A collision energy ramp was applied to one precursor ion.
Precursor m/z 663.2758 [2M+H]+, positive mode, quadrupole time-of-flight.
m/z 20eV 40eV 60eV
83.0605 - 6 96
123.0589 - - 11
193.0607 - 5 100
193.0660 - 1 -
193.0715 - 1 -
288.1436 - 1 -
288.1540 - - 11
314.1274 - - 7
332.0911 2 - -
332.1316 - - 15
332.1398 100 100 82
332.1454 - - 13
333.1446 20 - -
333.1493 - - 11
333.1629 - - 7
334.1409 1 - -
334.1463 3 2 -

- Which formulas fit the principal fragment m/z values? 193.0607 C9H9N2O3+, 123.0589 C8H8F+, 83.0605 C4H7N2+
- Suggest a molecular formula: C17H18FN3O3
- Can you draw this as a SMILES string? Cn1ccnc1C1C(C(=O)O)CC(=O)N1CCc1ccccc1F
- Proposed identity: 1-[2-(2-fluorophenyl)ethyl]-2-(1-methyl-1H-imidazol-2-yl)-5-oxopyrrolidine-3-carboxylic acid
